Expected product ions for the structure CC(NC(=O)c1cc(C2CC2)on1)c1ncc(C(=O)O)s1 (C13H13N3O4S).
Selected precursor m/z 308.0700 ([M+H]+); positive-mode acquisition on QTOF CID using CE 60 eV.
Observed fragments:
peak_mz,RA,Annotation
69.034,49,
70.995,101,
81.014,161,
86.006,81,C3H4NS+
110.006,27,C5H4NS+
112.022,603,C5H6NS+
114.018,28,
131.011,778,
136.040,203,C7H6NO2+
156.012,181,C6H6NO2S+
159.006,999,
159.017,166,
Ion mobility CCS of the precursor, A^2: 172.2
